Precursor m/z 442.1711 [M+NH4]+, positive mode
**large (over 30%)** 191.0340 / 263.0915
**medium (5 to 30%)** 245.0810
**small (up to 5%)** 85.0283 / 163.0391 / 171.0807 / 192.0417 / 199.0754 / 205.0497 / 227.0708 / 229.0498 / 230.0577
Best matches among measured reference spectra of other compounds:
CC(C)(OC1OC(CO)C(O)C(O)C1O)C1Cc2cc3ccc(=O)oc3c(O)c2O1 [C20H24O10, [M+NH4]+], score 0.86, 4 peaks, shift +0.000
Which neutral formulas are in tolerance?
C23H27Cl2FO2 (+0.1 ppm), C20H24O10 (+0.8 ppm), C14H30Cl2N2O8 (-1.5 ppm), C12H19F3N10O2S (+1.8 ppm), C21H20N4O6 (-2.4 ppm); 113 CHNOPSFCl formulas within 5 ppm
Deduce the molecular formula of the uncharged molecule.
C20H24O10
Index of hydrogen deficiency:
9
Natural-product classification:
Shikimates and Phenylpropanoids; Coumarins
Give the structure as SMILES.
CC(C)(O)C1Cc2cc3ccc(=O)oc3c(OC3OC(CO)C(O)C(O)C3O)c2O1
Common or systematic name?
Rutarin
Source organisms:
Atalantia racemosa
Instrument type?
Orbitrap ID-X
Energy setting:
NCE 15/20/60 merged
